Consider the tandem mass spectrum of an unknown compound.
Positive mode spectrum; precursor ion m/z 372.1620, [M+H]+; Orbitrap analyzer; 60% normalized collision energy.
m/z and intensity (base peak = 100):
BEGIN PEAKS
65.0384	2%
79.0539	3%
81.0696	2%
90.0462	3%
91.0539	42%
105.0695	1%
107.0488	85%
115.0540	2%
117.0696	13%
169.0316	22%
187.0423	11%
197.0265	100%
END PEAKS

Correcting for [M+H]+, the parent compound comes out at 372.1620 - 1.0073 = 371.1547 Da.
Mass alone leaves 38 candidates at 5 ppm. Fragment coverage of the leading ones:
C13H21N7O6 -1.6 ppm, 100%
C21H25NO3S -2.1 ppm, 100%
C19H19F2N5O -2.8 ppm, 100%
Although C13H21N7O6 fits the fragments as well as C21H25NO3S does, the formula is C21H25NO3S (-2.1 ppm, RDBE 10).
Major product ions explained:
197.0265 C9H9O3S+, loss of C12H17N
169.0316 C8H9O2S+, loss of C13H17NO
117.0696 C9H9+, loss of C12H17NO3S
107.0488 C7H7O+, loss of C14H19NO2S
91.0539 C7H7+, loss of C14H19NO3S; benzyl/tropylium
Assigned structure Cc1ccc(S(C)(=O)=O)cc1C(=O)N1CCCCC1Cc1ccccc1; molecular formula C21H25NO3S.
